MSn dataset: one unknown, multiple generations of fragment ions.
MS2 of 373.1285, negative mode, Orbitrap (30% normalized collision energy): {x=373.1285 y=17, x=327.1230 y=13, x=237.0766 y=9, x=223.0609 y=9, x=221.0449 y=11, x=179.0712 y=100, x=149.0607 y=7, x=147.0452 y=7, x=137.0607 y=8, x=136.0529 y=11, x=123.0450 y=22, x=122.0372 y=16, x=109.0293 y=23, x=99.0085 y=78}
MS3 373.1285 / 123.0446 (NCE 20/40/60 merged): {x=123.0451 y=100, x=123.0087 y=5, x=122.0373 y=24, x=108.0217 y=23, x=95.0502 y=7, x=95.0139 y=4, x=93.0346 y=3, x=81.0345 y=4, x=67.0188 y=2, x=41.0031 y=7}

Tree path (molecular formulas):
C20H21O7-, minus C13H14O5 gives C7H7O2-
{"adduct": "[M-H]-", "formula": "C20H22O7", "class": "Tetrahydrofuran lignans", "np_class": "Shikimates and Phenylpropanoids / Lignans", "smiles": "COc1cc(CC2COC(=O)C2(O)Cc2ccc(O)c(OC)c2)ccc1O"}
